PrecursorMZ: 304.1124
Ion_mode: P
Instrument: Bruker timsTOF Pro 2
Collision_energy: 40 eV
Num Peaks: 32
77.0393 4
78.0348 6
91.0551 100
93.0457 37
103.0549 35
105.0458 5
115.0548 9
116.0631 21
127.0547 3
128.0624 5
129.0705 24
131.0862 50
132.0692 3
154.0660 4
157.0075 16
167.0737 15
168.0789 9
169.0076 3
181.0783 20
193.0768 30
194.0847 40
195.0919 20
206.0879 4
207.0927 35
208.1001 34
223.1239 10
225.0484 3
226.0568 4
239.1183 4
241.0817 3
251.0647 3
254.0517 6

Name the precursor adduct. [M+H]+
Anyone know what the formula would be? C15H17N3O2S
Which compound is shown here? 2-{[(1-phenylcyclopropyl)methyl]amino}pyridine-3-sulfonamide
Compound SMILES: NS(=O)(=O)c1cccnc1NCC1(c2ccccc2)CC1
